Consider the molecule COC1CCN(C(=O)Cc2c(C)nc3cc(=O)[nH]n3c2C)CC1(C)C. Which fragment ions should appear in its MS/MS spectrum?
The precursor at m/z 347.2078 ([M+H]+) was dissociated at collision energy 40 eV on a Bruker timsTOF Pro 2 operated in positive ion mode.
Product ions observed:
# Large (above 30% of base peak)
176.0827 [C9H10N3O+] 204.0773 [C10H10N3O2+]
# Medium (5-30%)
112.1126 [C7H14N+] 178.0981 [C9H12N3O+] 347.2088 [C18H27N4O3+]
# Small (below 5%)
84.0811 [C5H10N+] 142.1232 [C8H16NO+] 315.1825 [C17H23N4O2+]
CCS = 188.1
